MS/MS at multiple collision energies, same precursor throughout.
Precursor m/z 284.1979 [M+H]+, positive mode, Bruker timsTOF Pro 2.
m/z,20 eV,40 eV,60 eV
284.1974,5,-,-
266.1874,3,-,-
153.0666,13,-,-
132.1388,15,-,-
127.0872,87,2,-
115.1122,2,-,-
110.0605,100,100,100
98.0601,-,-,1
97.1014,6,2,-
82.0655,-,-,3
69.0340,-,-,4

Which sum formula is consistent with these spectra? C14H25N3O3. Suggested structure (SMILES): Cc1nc(CNC(=O)NC(CCO)C(C)(C)C)oc1C.
